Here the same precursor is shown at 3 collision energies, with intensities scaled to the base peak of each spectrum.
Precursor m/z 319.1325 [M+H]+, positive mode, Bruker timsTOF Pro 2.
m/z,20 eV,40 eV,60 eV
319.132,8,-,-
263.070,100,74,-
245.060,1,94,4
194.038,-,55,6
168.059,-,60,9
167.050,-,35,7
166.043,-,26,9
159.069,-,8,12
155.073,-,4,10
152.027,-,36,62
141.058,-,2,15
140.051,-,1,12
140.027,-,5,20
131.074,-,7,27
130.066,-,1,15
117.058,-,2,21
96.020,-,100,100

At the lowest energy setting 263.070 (C12H12ClN4O+) is the base peak; at the highest, 96.020 (C3H2N3O+) is.
1. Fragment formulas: 263.070 C12H12ClN4O+; 245.060 C12H10ClN4+; 194.038 C10H9ClNO+; 168.059 C9H11ClN+; 166.043 C9H9ClN+; 152.027 C8H7ClN+; 141.058 C10H7N+; 140.051 C10H6N+
2. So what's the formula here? C16H19ClN4O
3. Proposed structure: C(C)(C)(C)n1cnc(C(=O)N2c3ccc(Cl)cc3CC2C)n1
